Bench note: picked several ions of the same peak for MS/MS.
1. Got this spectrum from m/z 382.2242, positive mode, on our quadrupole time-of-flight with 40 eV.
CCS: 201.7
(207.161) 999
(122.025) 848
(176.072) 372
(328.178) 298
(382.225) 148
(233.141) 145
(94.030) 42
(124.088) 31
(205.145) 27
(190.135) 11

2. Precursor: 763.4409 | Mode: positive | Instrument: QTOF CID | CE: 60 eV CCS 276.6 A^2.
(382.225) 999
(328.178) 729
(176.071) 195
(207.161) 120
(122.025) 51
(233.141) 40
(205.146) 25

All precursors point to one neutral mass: 381.2169 from 382.2242 as [M+H]+, 381.2168 from 763.4409 as [2M+H]+.
Formula: C21H27N5O2
Fragments: from the [M+H]+ precursor, 328.178 C17H22N5O2+; 233.141 C12H17N4O+; 207.161 C11H19N4+; 176.072 C10H10NO2+; 122.025 C6H4NO2+
Smiles: O=C(c1ccc(OCC2CC2)nc1)N1CCC(c2nnc3n2CCCC3)CC1
